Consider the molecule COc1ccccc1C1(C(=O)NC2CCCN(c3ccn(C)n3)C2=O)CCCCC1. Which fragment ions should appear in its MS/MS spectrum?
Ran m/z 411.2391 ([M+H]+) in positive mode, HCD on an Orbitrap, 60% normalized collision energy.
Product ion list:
121.065/100% "C8H9O+"
91.054/18% "C7H7+"
93.070/10% "C7H9+"
109.065/8% "C7H9O+"
150.103/4% "C8H12N3+"
119.061/2% "C7H7N2+"
